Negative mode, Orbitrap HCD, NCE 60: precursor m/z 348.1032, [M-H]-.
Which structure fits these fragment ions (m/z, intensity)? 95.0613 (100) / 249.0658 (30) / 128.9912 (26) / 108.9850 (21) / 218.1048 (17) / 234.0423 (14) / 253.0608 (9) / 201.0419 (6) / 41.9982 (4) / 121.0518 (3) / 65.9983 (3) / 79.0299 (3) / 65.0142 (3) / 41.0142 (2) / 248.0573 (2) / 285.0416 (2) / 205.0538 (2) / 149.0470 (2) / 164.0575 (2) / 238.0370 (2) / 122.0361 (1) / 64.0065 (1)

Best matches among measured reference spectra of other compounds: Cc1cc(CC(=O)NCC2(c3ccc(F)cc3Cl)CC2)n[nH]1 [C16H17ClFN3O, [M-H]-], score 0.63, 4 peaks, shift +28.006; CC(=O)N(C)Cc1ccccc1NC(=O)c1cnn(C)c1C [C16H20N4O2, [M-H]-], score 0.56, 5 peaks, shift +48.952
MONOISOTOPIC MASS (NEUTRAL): 349.1106
So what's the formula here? C16H17ClFN5O
What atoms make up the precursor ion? C16H16ClFN5O-
Assigned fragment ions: 249.0658 C13H7N5O-, 218.1048 C10H12N5O-, 128.9912 C6H3ClF-, 108.9850 C6H2Cl-, 41.9982 CNO-
Anything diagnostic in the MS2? 41.9982 = cyanate
Elucidated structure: CC(C)C(Nc1nc2c(cnn2C)c(=O)[nH]1)c1ccc(Cl)cc1F
